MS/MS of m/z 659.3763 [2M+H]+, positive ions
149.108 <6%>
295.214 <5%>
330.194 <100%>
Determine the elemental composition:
C17H23N5O2
Formula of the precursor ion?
C34H47N10O4+
Fragment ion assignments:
330.194 C17H24N5O2+; 149.108 C9H13N2+
Output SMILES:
O=c1n(C)c(CN2CCc3c(nc(C4CC4)n3C)C2)cc(=O)n1C
Instrument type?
Bruker timsTOF Pro 2
Energy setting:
stepped 20/40/60 eV
CCS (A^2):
237.5
